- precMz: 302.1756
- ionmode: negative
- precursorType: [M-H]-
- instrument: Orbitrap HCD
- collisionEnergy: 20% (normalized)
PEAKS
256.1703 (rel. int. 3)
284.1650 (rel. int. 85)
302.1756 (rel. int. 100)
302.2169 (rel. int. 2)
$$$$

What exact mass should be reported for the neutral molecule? 303.1834
Which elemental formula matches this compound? C18H25NO3
What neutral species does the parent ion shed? H2O (water) to 284.1650
Annotated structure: CC(CCc1ccccc1)NC(=O)C1CCCCC1C(=O)O
